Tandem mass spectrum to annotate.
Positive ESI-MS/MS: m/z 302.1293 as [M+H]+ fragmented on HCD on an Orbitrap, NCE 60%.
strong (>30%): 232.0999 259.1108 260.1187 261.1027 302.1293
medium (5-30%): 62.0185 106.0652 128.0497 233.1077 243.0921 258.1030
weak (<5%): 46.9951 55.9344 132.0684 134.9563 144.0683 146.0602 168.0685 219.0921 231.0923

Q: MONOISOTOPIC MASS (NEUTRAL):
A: 301.1215
Q: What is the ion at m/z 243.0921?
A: C17H11N2+
Q: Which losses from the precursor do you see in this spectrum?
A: C2H2O (ketene) to 260.1187
Q: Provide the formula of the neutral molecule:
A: C19H15N3O
Q: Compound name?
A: N-(4-imidazo[2,1-a]isoquinolin-2-ylphenyl)acetamide
Q: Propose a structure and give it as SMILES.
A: CC(=O)Nc1ccc(-c2cn3ccc4ccccc4c3n2)cc1
